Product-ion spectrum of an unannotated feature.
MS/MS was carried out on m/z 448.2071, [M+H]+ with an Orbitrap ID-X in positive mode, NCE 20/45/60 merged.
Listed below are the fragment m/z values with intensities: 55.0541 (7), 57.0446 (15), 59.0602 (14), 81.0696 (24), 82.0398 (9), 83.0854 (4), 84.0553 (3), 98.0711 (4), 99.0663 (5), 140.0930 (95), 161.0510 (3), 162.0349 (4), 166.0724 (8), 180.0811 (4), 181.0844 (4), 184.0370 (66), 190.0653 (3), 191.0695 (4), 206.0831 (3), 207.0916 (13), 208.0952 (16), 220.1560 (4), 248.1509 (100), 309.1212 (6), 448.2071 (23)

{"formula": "C21H24F3N7O", "smiles": "CNc1nc(C)nc(NC2CCCC(C(=O)NCc3ccc(C#N)cc3C(F)(F)F)C2)n1"}
